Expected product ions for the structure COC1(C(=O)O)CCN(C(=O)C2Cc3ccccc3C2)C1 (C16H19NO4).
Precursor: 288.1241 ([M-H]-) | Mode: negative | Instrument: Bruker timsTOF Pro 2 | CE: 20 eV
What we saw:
'144.067','45'
'160.077','506'
'212.109','70'
'244.135','773'
'288.124','1000'
CCS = 175.7
